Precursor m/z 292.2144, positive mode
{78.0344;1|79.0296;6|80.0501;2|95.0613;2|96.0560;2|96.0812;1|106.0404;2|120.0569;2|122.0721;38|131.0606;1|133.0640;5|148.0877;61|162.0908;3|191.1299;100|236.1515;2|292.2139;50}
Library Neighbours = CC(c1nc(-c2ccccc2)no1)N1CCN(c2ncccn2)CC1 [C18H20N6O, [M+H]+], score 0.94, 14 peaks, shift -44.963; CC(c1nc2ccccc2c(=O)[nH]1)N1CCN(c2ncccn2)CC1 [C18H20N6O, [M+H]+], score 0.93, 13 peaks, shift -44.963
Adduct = [M+H]+
Formula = C15H25N5O
Fragments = 191.1299 C10H15N4+, 148.0877 C8H10N3+, 122.0721 C6H8N3+
Smiles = CC(C(=O)NC(C)(C)C)N1CCN(c2ncccn2)CC1
Instrument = Bruker timsTOF Pro 2
Collision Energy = stepped 20/40/60 eV
Ccs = 174.1
